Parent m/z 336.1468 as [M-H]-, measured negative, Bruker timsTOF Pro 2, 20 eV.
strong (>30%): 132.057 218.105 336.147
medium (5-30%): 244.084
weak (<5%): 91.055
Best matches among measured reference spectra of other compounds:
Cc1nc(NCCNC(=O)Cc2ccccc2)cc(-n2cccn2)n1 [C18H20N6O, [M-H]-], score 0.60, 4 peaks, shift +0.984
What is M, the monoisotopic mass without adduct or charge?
337.1539
Formulas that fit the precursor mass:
C18H19N5O2 (+0.6 ppm), C10H20F5N5O2 (+1.1 ppm), C17H23NO6 (+4.6 ppm), C13H25FN3O4P (-7.7 ppm); 37 CHNOPSFCl formulas within 10 ppm
Based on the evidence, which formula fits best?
C18H19N5O2
Can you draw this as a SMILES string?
Cc1ccn2ncc(C(=O)NCCNC(=O)Cc3ccccc3)c2n1
